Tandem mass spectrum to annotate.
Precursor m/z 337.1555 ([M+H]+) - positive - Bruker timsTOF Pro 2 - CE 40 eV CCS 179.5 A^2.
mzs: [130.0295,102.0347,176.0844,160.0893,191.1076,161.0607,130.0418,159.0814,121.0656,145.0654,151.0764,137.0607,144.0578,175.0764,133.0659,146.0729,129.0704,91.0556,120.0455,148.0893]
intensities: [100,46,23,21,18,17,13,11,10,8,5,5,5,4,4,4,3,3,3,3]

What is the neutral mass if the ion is [M+H]+? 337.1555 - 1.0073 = 336.1482 Da.
53 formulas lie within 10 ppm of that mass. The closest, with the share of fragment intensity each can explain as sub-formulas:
C13H20N8OS +0.4 ppm, 99%
C17H21FN2O4 -0.9 ppm, 100%
C20H20N2O3 +2.5 ppm, 99%
C14H21N6O2P +5.5 ppm, 100%
C13H17FN8O2 +7.1 ppm, 100%
Rather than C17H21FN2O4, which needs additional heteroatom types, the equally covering C20H20N2O3 is selected (+2.5 ppm, RDBE 12).
Given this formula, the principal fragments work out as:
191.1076 C12H15O2+, loss of C8H6N2O
176.0844 C11H12O2+, loss of C9H9N2O
161.0607 C10H9O2+, loss of C10H12N2O
160.0893 C11H12O+, loss of C9H9N2O2
130.0418 C9H6O+, loss of C11H15N2O2
130.0295 C8H4NO+, loss of C12H17NO2
102.0347 C7H4N+, loss of C13H17NO3
Possible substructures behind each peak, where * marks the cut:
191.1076 *CC(C*)Cc1cc(OC)cc(OC)c1
161.0607 *C(*)Cc1cc(OC)cc(OC)c1
130.0295 *C(=O)c1ccc(C#N)cc1
102.0347 *c1ccc(C#N)cc1
Which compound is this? 4-{3-[(3,5-dimethoxyphenyl)methyl]azetidine-1-carbonyl}benzonitrile, C20H20N2O3, SMILES COc1cc(CC2CN(C(=O)c3ccc(C#N)cc3)C2)cc(OC)c1.
